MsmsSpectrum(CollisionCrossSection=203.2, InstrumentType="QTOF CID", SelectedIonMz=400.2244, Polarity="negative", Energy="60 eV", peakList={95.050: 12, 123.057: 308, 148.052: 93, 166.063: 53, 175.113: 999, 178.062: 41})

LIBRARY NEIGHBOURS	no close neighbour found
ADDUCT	[M-H]-
FORMULA	C22H31N3O4
SMILES	CCOC(=O)C(CNC(=O)c1c(C)c(C)n[nH]c1=O)C1C2CC3CC(C2)CC1C3
